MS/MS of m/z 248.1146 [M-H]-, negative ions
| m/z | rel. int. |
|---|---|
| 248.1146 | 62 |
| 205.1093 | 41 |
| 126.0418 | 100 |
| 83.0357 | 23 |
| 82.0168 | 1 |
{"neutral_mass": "249.1226", "candidate_formulas": "C11H23NOS2 (-0.9 ppm), C11H15N5O2 (-2.8 ppm), C9H14F3N5 (+7.0 ppm), C11H20FNO2S (+8.0 ppm); 9 CHNOPSFCl formulas within 10 ppm", "formula": "C11H15N5O2", "fragments": "205.1093 C10H13N4O-, 126.0418 C3H4N5O-, 83.0357 C2H3N4-", "groups": "amide", "name": "4-[2-(cyclohex-1-en-1-yl)acetamido]-1H-1,2,3-triazole-5-carboxamide", "smiles": "NC(=O)c1[nH]nnc1NC(=O)CC1=CCCCC1", "instrument": "Bruker timsTOF Pro 2", "collision_energy": "20/40/60 eV combined", "ccs": "168.7"}
